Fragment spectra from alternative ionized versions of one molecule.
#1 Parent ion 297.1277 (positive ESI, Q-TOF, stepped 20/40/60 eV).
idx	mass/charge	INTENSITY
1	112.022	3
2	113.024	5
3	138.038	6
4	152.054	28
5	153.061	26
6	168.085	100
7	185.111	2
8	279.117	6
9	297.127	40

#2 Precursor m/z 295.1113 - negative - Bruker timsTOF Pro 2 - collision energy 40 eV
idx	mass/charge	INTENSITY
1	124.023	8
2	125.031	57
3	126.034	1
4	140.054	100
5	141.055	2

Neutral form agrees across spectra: 296.1204 from 297.1277 as [M+H]+, 296.1186 from 295.1113 as [M-H]-.
FORMULA: C14H20N2O3S
FRAGMENTS: from the [M+H]+ precursor, 279.117 C14H19N2O2S+, 168.085 C9H14NS+, 153.061 C8H11NS+, 152.054 C8H10NS+, 138.038 C7H8NS+
SMILES: C(=O)(NC(C)c1nc(C(C)(C)C)cs1)C1CC1C(=O)O
